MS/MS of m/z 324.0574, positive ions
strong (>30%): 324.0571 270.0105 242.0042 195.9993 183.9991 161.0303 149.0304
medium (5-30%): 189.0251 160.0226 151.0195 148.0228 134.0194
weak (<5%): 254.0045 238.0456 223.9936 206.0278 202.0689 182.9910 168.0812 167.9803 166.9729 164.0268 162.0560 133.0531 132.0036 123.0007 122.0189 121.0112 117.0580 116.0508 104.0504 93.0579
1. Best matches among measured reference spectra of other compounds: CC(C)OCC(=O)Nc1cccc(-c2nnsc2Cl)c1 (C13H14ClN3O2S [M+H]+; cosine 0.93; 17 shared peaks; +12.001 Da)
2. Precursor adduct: [M+H]+
3. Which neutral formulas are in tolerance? C11H9N5O7 (-0.2 ppm), C14H14ClN3O2S (+1.9 ppm), C14H8F3N3O3 (-5.1 ppm); 84 CHNOPSFCl formulas within 10 ppm
4. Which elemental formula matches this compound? C14H14ClN3O2S
5. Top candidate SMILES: O=C(COCC1CC1)Nc1cccc(-c2nnsc2Cl)c1
6. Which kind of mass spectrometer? Bruker timsTOF Pro 2
7. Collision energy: stepped 20/40/60 eV
8. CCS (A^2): 170.4
